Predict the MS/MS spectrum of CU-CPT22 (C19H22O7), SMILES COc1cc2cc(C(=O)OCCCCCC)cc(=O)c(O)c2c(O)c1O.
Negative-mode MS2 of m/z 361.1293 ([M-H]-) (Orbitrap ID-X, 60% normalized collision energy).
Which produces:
133.029 260, 161.024 881, 189.019 1000, 202.998 292,
207.029 145, 217.013 143, 261.112 159, 317.102 135
